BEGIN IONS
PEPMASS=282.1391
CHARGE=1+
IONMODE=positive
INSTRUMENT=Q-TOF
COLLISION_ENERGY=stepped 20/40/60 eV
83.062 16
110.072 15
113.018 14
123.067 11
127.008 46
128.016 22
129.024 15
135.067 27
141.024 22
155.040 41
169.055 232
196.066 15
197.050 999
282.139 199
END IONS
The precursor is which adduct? [M+H]+. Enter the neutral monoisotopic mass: 281.1310. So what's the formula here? C12H19N5OS. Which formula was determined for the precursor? C12H20N5OS+. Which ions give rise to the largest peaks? 197.050 C7H9N4OS+, 169.055 C6H9N4S+, 155.040 C5H7N4S+, 127.008 C3H3N4S+. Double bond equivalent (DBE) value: 6. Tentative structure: Nc1nnc(SCC(=O)NCC2CCC2)n1CC=C.
